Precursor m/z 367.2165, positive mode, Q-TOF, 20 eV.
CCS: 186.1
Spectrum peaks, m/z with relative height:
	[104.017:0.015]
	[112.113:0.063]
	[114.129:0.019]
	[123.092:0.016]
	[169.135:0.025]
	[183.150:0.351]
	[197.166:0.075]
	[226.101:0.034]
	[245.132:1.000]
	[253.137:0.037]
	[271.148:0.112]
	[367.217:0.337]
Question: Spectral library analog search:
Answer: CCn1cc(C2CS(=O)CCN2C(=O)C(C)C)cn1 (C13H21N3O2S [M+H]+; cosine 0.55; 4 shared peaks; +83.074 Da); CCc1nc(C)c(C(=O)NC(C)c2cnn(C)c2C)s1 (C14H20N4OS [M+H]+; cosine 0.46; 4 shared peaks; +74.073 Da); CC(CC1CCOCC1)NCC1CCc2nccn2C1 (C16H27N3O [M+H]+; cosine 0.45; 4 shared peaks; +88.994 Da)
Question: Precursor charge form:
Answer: [M+H]+
Question: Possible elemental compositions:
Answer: C18H30N4O2S (+0.8 ppm), C17H32ClFN2O3 (+1.8 ppm), C21H26N4O2 (+10.0 ppm); 39 CHNOPSFCl formulas within 10 ppm
Question: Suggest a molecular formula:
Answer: C18H30N4O2S
Question: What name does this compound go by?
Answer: 4-[2-(2,6-dimethylpiperidin-1-yl)-2-oxoethyl]-3-(1-ethyl-1H-pyrazol-4-yl)-1lambda4-thiomorpholin-1-one
Question: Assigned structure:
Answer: S1(=O)CCN(CC(=O)N2C(C)CCCC2C)C(c2cnn(CC)c2)C1
